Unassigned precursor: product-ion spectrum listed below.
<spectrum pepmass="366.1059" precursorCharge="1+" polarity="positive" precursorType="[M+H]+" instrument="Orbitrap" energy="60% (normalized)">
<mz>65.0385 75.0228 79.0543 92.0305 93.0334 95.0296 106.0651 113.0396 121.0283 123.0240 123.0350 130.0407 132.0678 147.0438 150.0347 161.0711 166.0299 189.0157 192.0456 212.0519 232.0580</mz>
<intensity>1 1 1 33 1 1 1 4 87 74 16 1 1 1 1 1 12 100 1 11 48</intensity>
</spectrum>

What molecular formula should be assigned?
C17H14F3N3O3
Proposed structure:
O=C(NCCn1cc(-c2ccco2)cn1)c1ccccc1OC(F)(F)F
